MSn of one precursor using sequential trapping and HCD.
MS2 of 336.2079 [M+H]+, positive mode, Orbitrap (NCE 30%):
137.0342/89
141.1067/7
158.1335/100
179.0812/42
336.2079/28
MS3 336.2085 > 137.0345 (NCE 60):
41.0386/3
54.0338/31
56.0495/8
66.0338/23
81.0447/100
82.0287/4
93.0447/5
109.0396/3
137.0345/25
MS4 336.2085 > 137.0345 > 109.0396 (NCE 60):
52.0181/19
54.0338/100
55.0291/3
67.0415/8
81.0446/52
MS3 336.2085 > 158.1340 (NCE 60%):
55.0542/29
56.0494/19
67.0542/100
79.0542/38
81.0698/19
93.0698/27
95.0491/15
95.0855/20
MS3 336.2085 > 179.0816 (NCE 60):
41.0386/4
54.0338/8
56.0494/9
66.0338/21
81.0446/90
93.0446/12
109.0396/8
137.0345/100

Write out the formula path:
C18H27FN3O2+ -(C12H22FN)-> C6H5N2O2+ -(CO)-> C5H5N2O+
C18H27FN3O2+ -(C9H10N2O2)-> C9H17FN+
C18H27FN3O2+ -(C9H16FN)-> C9H11N2O2+
{"formula": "C18H26FN3O2", "smiles": "CC(C)Oc1cnccc1NC(=O)N1C2CCC1CC(CCF)C2"}
